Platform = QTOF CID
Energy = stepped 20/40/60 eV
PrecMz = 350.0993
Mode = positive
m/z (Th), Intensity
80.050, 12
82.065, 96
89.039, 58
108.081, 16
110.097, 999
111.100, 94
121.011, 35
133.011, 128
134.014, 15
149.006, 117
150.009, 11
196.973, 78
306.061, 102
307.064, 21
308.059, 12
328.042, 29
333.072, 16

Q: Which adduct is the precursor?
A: [M+NH4]+
Q: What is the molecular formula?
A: C16H16N2O2S2
Q: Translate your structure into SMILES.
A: N#CC1(N(C2CC2)S(=O)(=O)c2csc3ccccc23)CCC1
